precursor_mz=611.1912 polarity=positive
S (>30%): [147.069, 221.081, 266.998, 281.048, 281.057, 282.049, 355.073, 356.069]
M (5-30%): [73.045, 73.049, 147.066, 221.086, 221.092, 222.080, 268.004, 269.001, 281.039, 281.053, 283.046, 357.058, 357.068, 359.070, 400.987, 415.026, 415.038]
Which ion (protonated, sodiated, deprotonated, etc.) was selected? [2M+Na]+. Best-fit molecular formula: C12H17F3N2OS. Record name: 6,6-dimethyl-1-[5-(trifluoromethyl)-1,3-thiazol-2-yl]azepan-4-ol. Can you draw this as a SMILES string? CC1(C)CC(O)CCN(c2ncc(C(F)(F)F)s2)C1. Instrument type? Bruker timsTOF Pro 2. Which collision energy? 40 eV. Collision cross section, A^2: 230.2.
